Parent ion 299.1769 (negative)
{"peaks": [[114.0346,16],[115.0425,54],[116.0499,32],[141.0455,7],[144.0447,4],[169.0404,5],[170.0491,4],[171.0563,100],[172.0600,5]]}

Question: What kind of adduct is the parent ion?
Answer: [M-H]-
Question: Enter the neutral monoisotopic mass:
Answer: 300.1838
Question: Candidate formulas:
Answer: C10H26ClFN6O (+0.4 ppm), C18H24N2O2 (+1.3 ppm), C13H25ClN6 (+4.2 ppm), C13H24F4N2O (+5.7 ppm), C11H21FN8O (+6.5 ppm); 17 CHNOPSFCl formulas within 10 ppm
Question: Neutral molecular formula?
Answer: C18H24N2O2
Question: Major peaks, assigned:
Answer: 171.0563 C10H7N2O-; 141.0455 C9H5N2-; 116.0499 C8H6N-; 115.0425 C8H5N-; 114.0346 C8H4N-
Question: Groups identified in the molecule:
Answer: amide, alcohol, benzene ring, indole
Question: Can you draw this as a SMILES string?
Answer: O=C(NCC1(CCO)CCCCC1)c1ccc2cc[nH]c2c1
Question: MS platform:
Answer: Bruker timsTOF Pro 2
Question: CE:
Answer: 60 eV
Question: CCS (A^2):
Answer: 180.8
